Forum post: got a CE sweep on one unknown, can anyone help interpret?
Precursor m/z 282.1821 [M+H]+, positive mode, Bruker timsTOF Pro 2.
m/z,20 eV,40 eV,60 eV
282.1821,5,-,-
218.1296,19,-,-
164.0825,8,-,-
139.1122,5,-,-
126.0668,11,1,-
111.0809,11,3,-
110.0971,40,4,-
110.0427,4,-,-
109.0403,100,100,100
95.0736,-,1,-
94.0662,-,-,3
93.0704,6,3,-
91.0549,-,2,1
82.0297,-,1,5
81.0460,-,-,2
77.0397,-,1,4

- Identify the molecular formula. C14H23N3O3
- Structure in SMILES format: CCOC1CC(O)(CNC(=O)c2cnn(C)c2)C1(C)C
